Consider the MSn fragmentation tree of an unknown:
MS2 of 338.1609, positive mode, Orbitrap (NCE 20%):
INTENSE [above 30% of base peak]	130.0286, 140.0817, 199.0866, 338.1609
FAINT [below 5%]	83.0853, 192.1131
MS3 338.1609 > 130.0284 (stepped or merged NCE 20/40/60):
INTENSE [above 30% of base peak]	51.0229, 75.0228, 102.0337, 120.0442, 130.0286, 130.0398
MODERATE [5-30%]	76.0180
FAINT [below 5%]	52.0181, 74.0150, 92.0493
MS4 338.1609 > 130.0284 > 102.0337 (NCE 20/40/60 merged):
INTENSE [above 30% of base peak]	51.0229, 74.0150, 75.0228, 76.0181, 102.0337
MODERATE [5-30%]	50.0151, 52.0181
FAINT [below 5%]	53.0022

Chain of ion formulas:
C18H20N5O2+ -(C10H16N4O)-> C8H4NO+ -(CO)-> C7H4N+
Note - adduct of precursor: [M+H]+
Identify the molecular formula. C18H19N5O2
Translate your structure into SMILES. c1ccc(C(=O)N2CCC(Oc3ccc(N(C)C)nn3)C2)cc1C#N
